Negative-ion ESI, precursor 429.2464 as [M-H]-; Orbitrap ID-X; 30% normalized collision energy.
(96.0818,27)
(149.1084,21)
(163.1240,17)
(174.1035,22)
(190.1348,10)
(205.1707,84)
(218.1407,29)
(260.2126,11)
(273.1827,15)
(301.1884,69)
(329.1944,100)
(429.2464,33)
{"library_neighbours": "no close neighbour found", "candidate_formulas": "C18H34N6O6 (-0.7 ppm), C18H37ClF2N4O3 (+3.4 ppm), C19H30N10O2 (-3.8 ppm); 40 CHNOPSFCl formulas within 5 ppm", "formula": "C19H30N10O2", "rdbe": "10", "smiles": "c1c(CN(Cc2cn(C(C)(C)C)nn2)Cc2cn(C(C)(C)C)nn2)nnn1CC(=O)O", "name": "BTTAA"}
